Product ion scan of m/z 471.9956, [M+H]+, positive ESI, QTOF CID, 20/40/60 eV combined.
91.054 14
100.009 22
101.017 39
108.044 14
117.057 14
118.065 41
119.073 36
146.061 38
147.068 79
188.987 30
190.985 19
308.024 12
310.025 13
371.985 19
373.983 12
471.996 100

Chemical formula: C18H15Cl2N3O4S2
Formula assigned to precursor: C18H16Cl2N3O4S2+
Write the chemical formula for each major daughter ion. 146.061 C9H8NO+, 118.065 C8H8N+, 101.017 C3H5N2S+
Compound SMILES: CC(Oc1ccc(Cl)cc1Cl)C(=O)Nc1ccc(S(=O)(=O)Nc2nccs2)cc1
